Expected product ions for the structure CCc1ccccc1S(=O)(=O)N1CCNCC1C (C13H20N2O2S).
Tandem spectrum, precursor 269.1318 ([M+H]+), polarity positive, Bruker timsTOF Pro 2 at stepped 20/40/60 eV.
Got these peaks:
85.0768 <100>  269.1324 <72>  99.0923 <16>  100.0999 <8>  105.0705 <6>  77.0392 <3>
Ion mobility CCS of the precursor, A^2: 161.2
